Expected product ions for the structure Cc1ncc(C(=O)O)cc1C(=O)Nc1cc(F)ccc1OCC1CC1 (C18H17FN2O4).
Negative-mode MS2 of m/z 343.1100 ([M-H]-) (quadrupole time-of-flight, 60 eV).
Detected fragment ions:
below 5%	125.028 [C6H4FNO-]
5-30%	126.036 [C6H5FNO-] 136.020 [C7H3FNO-] 227.062 [C13H8FN2O-]
above 30% of base peak	152.016 [C7H3FNO2-]
Ion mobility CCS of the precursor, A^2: 180.9
